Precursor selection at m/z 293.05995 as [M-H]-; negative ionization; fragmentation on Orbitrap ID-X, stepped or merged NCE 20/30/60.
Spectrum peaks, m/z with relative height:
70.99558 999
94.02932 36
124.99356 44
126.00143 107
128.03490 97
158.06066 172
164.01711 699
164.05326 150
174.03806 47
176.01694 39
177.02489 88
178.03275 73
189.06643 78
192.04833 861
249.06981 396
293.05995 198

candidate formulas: C13H14N2O4S (-0.7 ppm), C16H10F4O (+1.5 ppm), C15H15ClO4 (+4.6 ppm); 28 CHNOPSFCl formulas within 5 ppm
formula: C13H14N2O4S
fragments: 249.06981 C12H13N2O2S-; 164.01711 C8H6NOS-; 126.00143 C5H4NOS-
smiles: Cc1sc(-c2ccco2)nc1C(=O)N(C)C(C)C(=O)O
